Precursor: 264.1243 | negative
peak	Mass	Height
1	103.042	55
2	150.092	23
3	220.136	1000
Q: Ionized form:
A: [M-H]-
Q: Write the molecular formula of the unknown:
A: C14H19NO4
Q: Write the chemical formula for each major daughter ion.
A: 220.136 C13H18NO2-
Q: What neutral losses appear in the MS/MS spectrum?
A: CO2 (carbon dioxide) to 220.136
Q: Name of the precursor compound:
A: 5-({cyclopropyl[(oxolan-3-yl)methyl]amino}methyl)furan-2-carboxylic acid
Q: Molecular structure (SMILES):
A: C1OCCC1CN(Cc1ccc(C(=O)O)o1)C1CC1
Q: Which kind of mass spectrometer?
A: Bruker timsTOF Pro 2
Q: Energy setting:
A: 20/40 eV combined
Q: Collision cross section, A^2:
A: 170.1
